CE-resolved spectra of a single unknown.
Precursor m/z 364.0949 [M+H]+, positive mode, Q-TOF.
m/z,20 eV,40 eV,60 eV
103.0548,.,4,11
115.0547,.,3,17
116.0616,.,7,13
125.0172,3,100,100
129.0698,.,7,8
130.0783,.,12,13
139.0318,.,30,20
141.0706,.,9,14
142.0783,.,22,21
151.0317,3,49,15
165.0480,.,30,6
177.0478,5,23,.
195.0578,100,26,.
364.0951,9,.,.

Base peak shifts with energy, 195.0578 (C11H12ClO+) first, then 125.0172 (C7H6Cl+) at the top of the ramp.
Elemental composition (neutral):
C18H18ClNO5
What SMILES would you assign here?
O=C(O)c1ccc(CNC(=O)C2(c3ccccc3Cl)CCOCC2)o1
